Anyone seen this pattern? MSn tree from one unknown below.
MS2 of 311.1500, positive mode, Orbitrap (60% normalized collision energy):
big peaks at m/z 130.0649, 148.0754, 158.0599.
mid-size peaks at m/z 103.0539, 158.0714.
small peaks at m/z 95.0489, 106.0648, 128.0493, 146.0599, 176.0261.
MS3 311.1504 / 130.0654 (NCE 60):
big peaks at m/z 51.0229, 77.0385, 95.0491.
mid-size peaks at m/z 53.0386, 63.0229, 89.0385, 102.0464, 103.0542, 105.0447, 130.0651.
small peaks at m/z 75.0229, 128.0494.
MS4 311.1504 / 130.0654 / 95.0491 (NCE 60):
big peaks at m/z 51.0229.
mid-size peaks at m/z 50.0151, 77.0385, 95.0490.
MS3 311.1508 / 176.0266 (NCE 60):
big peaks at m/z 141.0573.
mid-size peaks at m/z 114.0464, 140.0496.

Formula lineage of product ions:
C17H19N4O2+, minus C8H11N3O2 gives C9H8N+
Determine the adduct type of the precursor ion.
[M+H]+
From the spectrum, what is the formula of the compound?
C17H18N4O2
Candidate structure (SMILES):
Cn1ccc2c(C(=O)N3CCC(c4ncon4)CC3)cccc21
